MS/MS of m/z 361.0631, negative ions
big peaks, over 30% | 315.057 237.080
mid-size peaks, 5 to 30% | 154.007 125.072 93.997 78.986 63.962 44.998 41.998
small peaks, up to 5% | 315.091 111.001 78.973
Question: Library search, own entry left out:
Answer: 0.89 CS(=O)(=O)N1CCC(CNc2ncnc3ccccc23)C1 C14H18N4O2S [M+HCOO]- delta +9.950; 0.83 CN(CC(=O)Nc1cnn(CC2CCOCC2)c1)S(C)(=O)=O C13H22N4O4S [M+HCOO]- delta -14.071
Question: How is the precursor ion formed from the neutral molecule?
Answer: [M+HCOO]-
Question: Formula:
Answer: C13H17ClN2O3S
Question: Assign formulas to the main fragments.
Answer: 315.057 C13H16ClN2O3S-; 237.080 C12H14ClN2O-; 154.007 C7H5ClNO-; 125.072 C6H9N2O-; 93.997 CH4NO2S-; 78.986 CH3O2S-; 63.962 O2S-; 41.998 CNO-
Question: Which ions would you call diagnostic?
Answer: 41.998 = cyanate
Question: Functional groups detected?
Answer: amide, sulfonamide, benzene ring, piperidine, aryl chloride
Question: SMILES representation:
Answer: CS(=O)(=O)N1CCCC(NC(=O)c2cccc(Cl)c2)C1
Question: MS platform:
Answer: Orbitrap ID-X, MSn scans merged into one pseudo-MS2
Question: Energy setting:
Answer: NCE 15/20/40/60 merged
